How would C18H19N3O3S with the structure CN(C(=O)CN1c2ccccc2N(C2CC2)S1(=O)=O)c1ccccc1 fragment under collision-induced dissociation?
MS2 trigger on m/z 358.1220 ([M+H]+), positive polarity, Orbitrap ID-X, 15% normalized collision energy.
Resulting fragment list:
+++, over 30%: 159.092 [C10H11N2+] 266.129 [C16H16N3O+]. ++, 5 to 30%: 187.087 [C11H11N2O+] 294.160 [C18H20N3O+] 358.122 [C18H20N3O3S+]. +, up to 5%: 120.081 [C8H10N+] 136.076 [C8H10NO+] 148.099 [C9H12N2+].
